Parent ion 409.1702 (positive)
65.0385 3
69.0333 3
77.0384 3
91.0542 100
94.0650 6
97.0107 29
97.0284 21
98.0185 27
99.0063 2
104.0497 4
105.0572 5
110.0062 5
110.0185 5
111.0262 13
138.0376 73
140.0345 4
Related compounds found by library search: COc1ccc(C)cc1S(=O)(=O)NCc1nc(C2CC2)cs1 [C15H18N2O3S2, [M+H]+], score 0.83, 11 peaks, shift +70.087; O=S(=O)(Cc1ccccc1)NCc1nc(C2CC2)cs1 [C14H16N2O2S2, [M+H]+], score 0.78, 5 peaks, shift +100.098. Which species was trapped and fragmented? [M+H]+. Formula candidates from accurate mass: C22H24N4O2S (+2.3 ppm), C27H24N2S (-7.6 ppm), C12H27F3N6O2S2 (+9.9 ppm); 154 CHNOPSFCl formulas within 10 ppm. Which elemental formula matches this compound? C22H24N4O2S. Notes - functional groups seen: amide, benzene ring, pyrazole, thiazole. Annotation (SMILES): O=C(NCc1nc(C2CC2)cs1)C1CCOC1c1cnn(Cc2ccccc2)c1. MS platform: Bruker timsTOF Pro 2. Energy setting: 60 eV. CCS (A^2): 186.6.
